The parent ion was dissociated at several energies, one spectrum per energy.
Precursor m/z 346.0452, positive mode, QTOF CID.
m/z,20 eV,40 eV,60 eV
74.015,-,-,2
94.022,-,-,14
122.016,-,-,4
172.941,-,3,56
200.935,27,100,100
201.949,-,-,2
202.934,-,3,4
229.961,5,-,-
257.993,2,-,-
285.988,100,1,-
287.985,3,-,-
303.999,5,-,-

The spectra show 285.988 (C11H10BrFNO2+) as the strongest signal at low energy, with 200.935 (C7H3BrFO+) taking its place at high energy.
Q: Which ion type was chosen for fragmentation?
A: [M+H]+
Q: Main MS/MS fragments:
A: 285.988 C11H10BrFNO2+, 200.935 C7H3BrFO+, 172.941 C6H3BrF+, 94.022 C6H3F+
Q: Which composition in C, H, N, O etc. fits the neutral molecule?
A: C14H17BrFNO3
Q: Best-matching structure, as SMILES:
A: CC(C)OC(=O)C(C)CNC(=O)c1c(F)cccc1Br
